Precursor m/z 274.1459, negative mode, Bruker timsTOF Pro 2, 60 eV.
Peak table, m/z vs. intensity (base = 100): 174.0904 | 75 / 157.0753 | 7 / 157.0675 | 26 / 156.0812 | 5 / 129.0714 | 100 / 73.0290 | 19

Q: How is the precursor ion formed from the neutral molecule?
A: [M-H]-
Q: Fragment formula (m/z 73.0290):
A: C3H5O2-
Q: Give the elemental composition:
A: C16H21NO3
Q: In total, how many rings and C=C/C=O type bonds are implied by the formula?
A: 7
Q: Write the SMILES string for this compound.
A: CC(NC(=O)C1CCc2ccccc2C1)C(C)C(=O)O
